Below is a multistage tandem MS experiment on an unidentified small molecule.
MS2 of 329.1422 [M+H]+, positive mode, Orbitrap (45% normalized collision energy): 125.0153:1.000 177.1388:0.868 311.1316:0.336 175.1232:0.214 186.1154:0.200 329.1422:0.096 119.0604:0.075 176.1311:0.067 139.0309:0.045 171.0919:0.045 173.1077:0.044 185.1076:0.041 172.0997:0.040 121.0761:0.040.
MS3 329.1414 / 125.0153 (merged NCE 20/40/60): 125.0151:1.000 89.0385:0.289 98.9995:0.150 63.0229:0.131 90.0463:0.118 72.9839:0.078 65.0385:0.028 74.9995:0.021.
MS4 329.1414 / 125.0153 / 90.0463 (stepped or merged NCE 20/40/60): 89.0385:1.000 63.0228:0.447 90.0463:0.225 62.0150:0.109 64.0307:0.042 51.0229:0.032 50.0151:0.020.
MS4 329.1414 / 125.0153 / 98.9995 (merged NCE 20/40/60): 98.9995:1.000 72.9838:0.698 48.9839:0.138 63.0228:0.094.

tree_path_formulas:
C19H22ClN2O+, minus C12H16N2O gives C7H6Cl+, minus Cl gives C7H6+
C19H22ClN2O+, minus C12H16N2O gives C7H6Cl+, minus C2H2 gives C5H4Cl+
{"formula": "C19H21ClN2O", "smiles": "C1CCN(c2ccccc2NC(=O)Cc2ccc(Cl)cc2)CC1"}
